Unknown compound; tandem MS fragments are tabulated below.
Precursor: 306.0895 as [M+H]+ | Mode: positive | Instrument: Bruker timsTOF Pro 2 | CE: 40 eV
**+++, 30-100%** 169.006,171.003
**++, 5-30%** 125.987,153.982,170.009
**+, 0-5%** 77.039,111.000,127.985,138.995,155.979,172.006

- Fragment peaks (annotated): 169.006 C8H6ClO2+; 153.982 C7H3ClO2+; 125.987 C6H3ClO+; 111.000 C6H4Cl+; 77.039 C6H5+
- Which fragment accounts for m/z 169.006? C8H6ClO2+
- What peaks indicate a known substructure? 77.039 = phenyl
- So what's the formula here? C16H16ClNO3
- Total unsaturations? 9
- Compound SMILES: COc1cccc(Cl)c1C(=O)Nc1ccc(CCO)cc1
- What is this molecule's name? 2-chloro-N-[4-(2-hydroxyethyl)phenyl]-6-methoxybenzamide
